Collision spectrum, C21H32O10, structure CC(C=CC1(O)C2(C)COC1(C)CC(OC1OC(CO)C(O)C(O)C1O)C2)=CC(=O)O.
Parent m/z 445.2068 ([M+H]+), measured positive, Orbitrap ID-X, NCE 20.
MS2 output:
peak 193.0859 I=3
peak 217.1224 I=4
peak 229.1225 I=2
peak 235.1332 I=2
peak 247.1329 I=19
peak 265.1433 I=100
